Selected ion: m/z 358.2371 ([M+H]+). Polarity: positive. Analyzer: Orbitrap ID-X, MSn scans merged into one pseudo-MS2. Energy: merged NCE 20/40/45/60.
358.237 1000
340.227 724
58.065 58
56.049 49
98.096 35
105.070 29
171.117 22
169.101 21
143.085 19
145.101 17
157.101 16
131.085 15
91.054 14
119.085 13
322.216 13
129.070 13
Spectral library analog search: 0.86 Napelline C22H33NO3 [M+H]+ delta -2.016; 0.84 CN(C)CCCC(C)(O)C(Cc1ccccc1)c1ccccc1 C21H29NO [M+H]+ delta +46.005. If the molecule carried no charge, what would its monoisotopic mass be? 357.2304. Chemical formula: C22H31NO3. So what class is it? Prenol lipids. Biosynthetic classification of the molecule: Terpenoids > Diterpenoids. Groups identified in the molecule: ketone, alcohol, tertiary amine, piperidine. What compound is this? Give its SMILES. C12(C)CCC(O)C34C(C(CC13)C13CC(C(=C)C1O)C(=O)CC34)N(CC)C2. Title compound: Songorine. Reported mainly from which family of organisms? Ranunculaceae.
